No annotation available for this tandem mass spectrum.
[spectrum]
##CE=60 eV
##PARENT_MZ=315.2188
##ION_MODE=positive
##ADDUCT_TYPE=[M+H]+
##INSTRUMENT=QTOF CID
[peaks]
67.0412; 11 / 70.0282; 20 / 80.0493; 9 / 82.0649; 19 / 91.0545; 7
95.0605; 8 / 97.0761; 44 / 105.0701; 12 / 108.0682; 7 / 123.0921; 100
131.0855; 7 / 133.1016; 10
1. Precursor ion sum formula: C18H27N4O+
2. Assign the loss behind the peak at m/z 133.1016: C8H14N4O
3. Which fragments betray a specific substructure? 91.0545 = benzyl/tropylium
4. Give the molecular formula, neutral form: C18H26N4O
5. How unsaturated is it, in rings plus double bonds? 8
6. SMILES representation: Cc1cc(C)cc(C(C)NC(=O)NC(C)c2cn(C)nc2C)c1
